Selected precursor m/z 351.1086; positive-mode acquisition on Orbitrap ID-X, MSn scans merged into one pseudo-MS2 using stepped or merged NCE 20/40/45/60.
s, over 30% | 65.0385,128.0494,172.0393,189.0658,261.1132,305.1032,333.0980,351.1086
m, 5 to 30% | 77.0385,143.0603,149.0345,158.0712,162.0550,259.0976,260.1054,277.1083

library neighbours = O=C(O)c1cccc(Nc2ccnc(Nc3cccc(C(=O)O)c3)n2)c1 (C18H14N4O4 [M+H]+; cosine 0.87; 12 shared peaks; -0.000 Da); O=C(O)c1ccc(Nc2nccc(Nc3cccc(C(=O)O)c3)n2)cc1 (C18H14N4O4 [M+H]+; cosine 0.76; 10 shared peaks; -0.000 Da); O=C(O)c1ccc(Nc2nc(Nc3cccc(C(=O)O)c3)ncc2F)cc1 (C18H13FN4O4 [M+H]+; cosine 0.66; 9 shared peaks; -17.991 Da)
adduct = [M+H]+
formula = C18H14N4O4
smiles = O=C(O)c1ccc(Nc2ccnc(Nc3cccc(C(=O)O)c3)n2)cc1
